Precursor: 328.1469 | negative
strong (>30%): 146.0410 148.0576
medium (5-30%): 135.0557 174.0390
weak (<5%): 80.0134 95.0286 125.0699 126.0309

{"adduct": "[M-H]-", "formula": "C18H20FN3O2", "fragments": "148.0576 C9H7FN-; 146.0410 C9H5FN-; 135.0557 C7H7N2O-", "rdbe": "10", "smiles": "O=C(Cc1c[nH]c2cc(F)ccc12)NC1CCC(=O)NC12CCC2", "instrument": "Bruker timsTOF Pro 2", "collision_energy": "60 eV", "ccs": "184.6"}
